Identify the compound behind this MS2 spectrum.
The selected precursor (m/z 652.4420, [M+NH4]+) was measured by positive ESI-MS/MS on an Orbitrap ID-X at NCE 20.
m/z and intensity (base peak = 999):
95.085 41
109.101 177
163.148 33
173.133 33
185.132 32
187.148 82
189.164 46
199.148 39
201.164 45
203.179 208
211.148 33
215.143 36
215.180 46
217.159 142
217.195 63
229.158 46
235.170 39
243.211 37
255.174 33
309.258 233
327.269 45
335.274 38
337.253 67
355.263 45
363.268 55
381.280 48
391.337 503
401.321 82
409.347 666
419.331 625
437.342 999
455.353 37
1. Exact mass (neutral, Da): 634.4081
2. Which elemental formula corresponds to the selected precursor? C36H62NO9+
3. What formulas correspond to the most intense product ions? 437.342 C30H45O2+; 419.331 C30H43O+; 409.347 C29H45O+
4. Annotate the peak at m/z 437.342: C30H45O2+
5. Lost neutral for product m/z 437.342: C6H17NO7
6. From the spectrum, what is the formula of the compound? C36H58O9
7. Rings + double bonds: 8
8. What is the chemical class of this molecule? Lipids and lipid-like molecules > Steroids and steroid derivatives > Cucurbitacins
9. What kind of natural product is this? Terpenoids / Triterpenoids
10. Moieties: aldehyde; alcohol; glycoside; steroid-type tetracycle
11. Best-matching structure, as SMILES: CC(CC=CC(C)(C)O)C1CCC2(C)C3C(OC4OC(CO)C(O)C(O)C4O)C=C4C(CCC(O)C4(C)C)C3(C=O)CCC12C
12. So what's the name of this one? Momordicoside L
13. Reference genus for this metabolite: Momordica
